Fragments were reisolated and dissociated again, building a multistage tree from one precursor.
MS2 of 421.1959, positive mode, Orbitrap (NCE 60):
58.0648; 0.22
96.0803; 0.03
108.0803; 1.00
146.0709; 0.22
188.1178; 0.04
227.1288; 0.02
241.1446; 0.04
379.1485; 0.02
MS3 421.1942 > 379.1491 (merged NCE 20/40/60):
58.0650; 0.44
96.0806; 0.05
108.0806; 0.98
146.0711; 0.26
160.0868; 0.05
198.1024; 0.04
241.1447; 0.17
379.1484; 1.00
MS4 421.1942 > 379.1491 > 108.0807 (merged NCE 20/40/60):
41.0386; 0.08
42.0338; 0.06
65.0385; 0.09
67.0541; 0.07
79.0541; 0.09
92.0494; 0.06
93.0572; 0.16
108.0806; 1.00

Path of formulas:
C20H24F3N6O+ -(C3H6)-> C17H18F3N6O+ -(C10H8F3N5O)-> C7H10N+
Ion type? [M+H]+. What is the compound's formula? C20H23F3N6O. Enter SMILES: C(c1nnc(C(F)(F)F)o1)N1CC2CN(c3nc4ccccc4n3C(C)C)CC2C1.
